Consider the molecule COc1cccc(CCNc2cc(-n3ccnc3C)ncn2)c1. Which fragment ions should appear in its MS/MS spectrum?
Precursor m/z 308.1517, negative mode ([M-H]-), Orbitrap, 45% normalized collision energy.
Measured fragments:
strong (>30%): 121.0652 [C8H9O-] 174.0775 [C8H8N5-]
medium (5-30%): 106.0416 121.0288
weak (<5%): 65.0139 [C3HN2-] 81.0452 [C4H5N2-] 92.0254 [C4H2N3-] 308.1507 [C17H18N5O-]
